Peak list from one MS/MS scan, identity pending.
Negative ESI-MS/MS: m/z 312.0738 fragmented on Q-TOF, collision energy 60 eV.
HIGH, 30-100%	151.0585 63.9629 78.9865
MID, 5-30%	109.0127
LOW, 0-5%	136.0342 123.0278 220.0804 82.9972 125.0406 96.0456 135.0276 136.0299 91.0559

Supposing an [M-H]- ion, M works out to 312.0738 + 1.0073 = 313.0811 Da.
Elemental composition C14H19NO3S2 (+1.4 ppm, RDBE 6), picked from 50 formulas within 10 ppm.
Assign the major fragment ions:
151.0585 C9H11S-, loss of C5H7NO3S
136.0342 C8H8S-, loss of C6H10NO3S
109.0127 C6H5S-, loss of C8H13NO3S
78.9865 CH3O2S-, loss of C13H15NOS
63.9629 O2S-, loss of C14H18NOS
Substructure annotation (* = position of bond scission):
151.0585 *c1csc2c1CCC(C)C2
136.0342 *c1csc2c1CCC(*)C2
Annotation: CC1CCc2c(C(=O)NC3CCS(=O)(=O)C3)csc2C1, C14H19NO3S2
Isomers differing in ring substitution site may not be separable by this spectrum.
